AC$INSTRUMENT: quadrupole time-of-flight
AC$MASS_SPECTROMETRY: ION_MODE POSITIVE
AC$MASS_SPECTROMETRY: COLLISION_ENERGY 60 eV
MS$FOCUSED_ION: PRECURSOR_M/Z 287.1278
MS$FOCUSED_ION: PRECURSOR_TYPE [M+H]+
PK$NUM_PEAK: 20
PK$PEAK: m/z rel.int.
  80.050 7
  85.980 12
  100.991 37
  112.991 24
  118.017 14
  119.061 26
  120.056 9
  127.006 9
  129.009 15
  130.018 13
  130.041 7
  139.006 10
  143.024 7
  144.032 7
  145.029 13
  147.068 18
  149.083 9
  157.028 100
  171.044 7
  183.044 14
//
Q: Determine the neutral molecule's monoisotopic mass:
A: 286.1197
Q: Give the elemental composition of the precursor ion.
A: C12H20ClN4O2+
Q: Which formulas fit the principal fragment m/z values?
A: 171.044 C6H8ClN4+; 157.028 C5H6ClN4+; 149.083 C7H9N4+; 139.006 C6H4ClN2+; 130.018 C4H5ClN3+; 120.056 C6H6N3+; 112.991 C4H2ClN2+; 80.050 C5H6N+
Q: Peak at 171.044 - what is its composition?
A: C6H8ClN4+
Q: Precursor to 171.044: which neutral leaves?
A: C6H12O2
Q: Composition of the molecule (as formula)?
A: C12H19ClN4O2
Q: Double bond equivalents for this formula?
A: 5
Q: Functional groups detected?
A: methoxy; aniline nitrogen; morpholine; pyrimidine; aryl chloride
Q: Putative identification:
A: 5-chloro-6-[6-(methoxymethyl)-2,2-dimethylmorpholin-4-yl]pyrimidin-4-amine
Q: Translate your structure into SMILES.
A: COCC1CN(c2ncnc(N)c2Cl)CC(C)(C)O1
